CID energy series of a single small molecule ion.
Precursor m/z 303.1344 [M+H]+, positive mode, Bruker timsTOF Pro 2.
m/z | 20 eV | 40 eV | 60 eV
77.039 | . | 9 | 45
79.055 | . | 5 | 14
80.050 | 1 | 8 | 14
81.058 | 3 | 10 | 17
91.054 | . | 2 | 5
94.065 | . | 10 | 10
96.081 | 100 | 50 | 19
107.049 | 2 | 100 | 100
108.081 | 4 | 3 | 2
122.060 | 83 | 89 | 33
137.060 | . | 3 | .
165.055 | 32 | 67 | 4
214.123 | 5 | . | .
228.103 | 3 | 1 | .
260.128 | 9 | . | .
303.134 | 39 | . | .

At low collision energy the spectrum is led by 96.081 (C6H10N+); at high energy, 107.049 (C7H7O+) takes over.
{"formula": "C16H18N2O4", "smiles": "n1(C)c(C)ccc1C(=O)NCc1cccc(OCC(=O)O)c1"}
